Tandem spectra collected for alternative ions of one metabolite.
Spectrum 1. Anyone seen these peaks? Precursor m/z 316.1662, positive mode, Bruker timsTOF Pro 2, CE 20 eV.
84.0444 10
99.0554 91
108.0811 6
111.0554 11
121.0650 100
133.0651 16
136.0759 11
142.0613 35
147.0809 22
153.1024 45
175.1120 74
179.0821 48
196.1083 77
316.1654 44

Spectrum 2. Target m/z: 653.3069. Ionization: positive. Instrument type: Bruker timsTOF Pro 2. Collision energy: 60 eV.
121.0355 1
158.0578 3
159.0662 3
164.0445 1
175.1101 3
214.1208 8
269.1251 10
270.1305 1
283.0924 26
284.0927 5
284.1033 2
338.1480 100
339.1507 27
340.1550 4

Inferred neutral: 315.1589 from 316.1662 as [M+H]+; 315.1588 from 653.3069 as [2M+Na]+
- Deduce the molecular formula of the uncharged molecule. C17H21N3O3
- Key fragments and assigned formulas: from the [M+H]+ precursor, 179.0821 C9H11N2O2+; 175.1120 C12H15O+; 153.1024 C8H13N2O+; 121.0650 C8H9O+; 99.0554 C4H7N2O+
- Connectivity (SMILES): Cc1ccc(CNC(=O)NCc2ccon2)c(OCC2CC2)c1
- What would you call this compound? 1-{[2-(cyclopropylmethoxy)-4-methylphenyl]methyl}-3-[(1,2-oxazol-3-yl)methyl]urea
